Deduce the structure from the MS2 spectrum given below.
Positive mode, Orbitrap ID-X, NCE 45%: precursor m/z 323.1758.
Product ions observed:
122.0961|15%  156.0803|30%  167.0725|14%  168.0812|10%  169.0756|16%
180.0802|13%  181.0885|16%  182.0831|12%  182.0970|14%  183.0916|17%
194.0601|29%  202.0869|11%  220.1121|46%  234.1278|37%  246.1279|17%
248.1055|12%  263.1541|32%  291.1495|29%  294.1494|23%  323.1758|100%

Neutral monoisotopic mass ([M+H]+): 323.1758 - 1.0073 = 322.1685 Da
Even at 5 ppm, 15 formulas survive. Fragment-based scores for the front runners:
C11H24FN6O2P +0.9 ppm, 74%
C20H22N2O2 +1.2 ppm, 97%
C12H23F5N2O2 +1.7 ppm, 54%
C10H20F2N8O2 +2.5 ppm, 86%
C12H26N4O4S +3.3 ppm, 90%
In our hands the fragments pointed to C20H22N2O2: +1.2 ppm, RDBE 11.
Interpretation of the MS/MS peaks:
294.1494 C19H20NO2+, loss of CH3N
291.1495 C19H19N2O+, loss of methanol (CH4O)
263.1541 C18H19N2+, loss of C2H4O2
246.1279 C18H16N+, loss of C2H7NO2
234.1278 C17H16N+, loss of C3H7NO2
220.1121 C16H14N+, loss of C4H9NO2
183.0916 C12H11N2+, loss of C8H12O2
181.0885 C13H11N+, loss of C7H12NO2
156.0803 C11H10N+, loss of C9H13NO2
Substructure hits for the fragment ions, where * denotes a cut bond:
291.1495 *C(=O)C1C2CC3C4=Nc5ccccc5C41CCN3CC2=CC
263.1541 *C1C2CC3C4=Nc5ccccc5C41CCN3CC2=CC
Final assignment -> Strictamine, C20H22N2O2, c1ccc2c(c1)C13CCN4CC(=CC)C(CC4C1=N2)C3C(=O)OC
Where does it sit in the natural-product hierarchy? Alkaloids > Tryptophan alkaloids > Corynanthe type
Where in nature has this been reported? Vinca minor, Rhazya stricta, Alstonia scholaris, Tabernaemontana bovina and 5 more
